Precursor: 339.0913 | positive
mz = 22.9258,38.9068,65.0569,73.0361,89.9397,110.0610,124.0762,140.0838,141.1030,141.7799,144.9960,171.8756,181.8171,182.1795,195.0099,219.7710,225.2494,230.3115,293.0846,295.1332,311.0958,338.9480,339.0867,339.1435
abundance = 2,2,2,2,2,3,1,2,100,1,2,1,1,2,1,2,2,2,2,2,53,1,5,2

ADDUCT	[M+H-H2O]+
CANDIDATE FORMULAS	C16H18ClFN2O4 (+1.9 ppm), C12H23Cl2N4O2P (+2.9 ppm), C18H9FN8 (+3.3 ppm), C9H21ClN8OS2 (-6.3 ppm), C14H26ClO4PS (-9.0 ppm); 113 CHNOPSFCl formulas within 10 ppm
FORMULA	C16H18ClFN2O4
NAME	(2S,5S)-1-[2-(4-chloro-3-fluorophenyl)acetyl]-5-(methylcarbamoyl)piperidine-2-carboxylic acid
SMILES	CNC(=O)C1CCC(C(=O)O)N(C(=O)Cc2ccc(Cl)c(F)c2)C1
INSTRUMENT	Bruker timsTOF Pro 2
COLLISION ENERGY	20 eV
CCS	173.5
